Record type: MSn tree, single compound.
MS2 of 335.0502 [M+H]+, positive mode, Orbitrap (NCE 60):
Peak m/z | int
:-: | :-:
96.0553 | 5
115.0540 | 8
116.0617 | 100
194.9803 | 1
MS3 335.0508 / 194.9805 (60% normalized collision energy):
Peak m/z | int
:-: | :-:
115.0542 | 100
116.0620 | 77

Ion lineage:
C14H16BrN4O+, minus C5H8N4O gives C9H8Br+
{"formula": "C14H15BrN4O", "smiles": "CC(NC(=O)C1(c2cccc(Br)c2)CC1)c1ncn[nH]1"}
